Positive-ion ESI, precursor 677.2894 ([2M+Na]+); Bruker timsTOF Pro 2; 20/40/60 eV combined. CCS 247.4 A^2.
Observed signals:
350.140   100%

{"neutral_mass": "327.1495", "formula": "C17H18FN5O"}
